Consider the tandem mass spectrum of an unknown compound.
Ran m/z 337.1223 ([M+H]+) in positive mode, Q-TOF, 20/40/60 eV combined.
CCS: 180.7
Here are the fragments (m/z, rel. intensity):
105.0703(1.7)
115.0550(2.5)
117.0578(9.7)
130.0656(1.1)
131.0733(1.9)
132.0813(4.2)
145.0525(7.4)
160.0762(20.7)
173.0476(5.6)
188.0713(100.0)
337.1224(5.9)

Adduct [M+H]+ -> M = 337.1223 - 1.0073 = 336.1150 Da
78 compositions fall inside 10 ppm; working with C16H20N2O4S (+1.9 ppm; RDBE 8).
Product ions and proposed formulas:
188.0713 C11H10NO2+, loss of C5H11NO2S
173.0476 C10H7NO2+, loss of C6H14NO2S
160.0762 C10H10NO+, loss of C6H11NO3S
145.0525 C9H7NO+, loss of C7H14NO3S
132.0813 C9H10N+, loss of C7H11NO4S
117.0578 C8H7N+, loss of C8H14NO4S
Correct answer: CC1(C)C(=O)Nc2ccc(C(=O)N3CCC(S(C)(=O)=O)C3)cc21 with formula C16H20N2O4S
Note: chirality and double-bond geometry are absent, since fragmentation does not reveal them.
